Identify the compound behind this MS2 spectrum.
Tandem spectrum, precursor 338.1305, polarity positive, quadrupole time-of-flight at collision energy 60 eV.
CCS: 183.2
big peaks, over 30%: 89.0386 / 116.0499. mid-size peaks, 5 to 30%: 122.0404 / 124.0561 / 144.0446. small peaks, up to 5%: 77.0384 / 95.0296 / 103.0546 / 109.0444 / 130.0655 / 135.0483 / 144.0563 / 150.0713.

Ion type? [M+H]+
Mass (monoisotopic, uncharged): 337.1227
Which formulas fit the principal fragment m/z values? 144.0446 C9H6NO+, 116.0499 C8H6N+, 89.0386 C7H5+
Formula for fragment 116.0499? C8H6N+
Formula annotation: C19H16FN3O2
Unsaturation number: 13
Groups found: amide; lactam; nitrile; benzene ring; aryl fluoride
SMILES: N#CCc1cccc(C(=O)NC2CCN(c3ccccc3F)C2=O)c1
